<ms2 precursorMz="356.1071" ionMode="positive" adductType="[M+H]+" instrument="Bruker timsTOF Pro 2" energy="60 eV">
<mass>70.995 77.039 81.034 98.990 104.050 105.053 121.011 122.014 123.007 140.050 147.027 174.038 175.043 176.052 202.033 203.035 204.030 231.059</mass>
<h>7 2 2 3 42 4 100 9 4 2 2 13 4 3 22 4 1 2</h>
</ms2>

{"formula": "C18H17N3O3S", "smiles": "c1ccoc1CNC(=O)CNC(=O)c1sc(-c2ccccc2)nc1C"}
